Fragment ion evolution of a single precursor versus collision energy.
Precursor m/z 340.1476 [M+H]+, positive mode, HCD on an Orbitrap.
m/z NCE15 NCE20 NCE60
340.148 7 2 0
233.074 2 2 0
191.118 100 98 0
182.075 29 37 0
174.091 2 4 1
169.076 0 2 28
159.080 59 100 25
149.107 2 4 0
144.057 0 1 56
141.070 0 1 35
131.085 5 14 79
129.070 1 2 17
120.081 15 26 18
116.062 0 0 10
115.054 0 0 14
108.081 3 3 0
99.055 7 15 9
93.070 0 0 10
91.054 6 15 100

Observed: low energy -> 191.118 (C11H15N2O+) base peak; high energy -> 91.054 (C7H7+) base peak.
fragments	191.118 C11H15N2O+, 182.075 C8H12N3S+, 169.076 C11H9N2+, 159.080 C11H11O+, 141.070 C11H9+, 131.085 C10H11+, 129.070 C10H9+, 115.054 C9H7+
formula	C19H21N3OS
smiles	Cc1ccc(C2CC2C(=O)NNC(=S)NCc2ccccc2)cc1
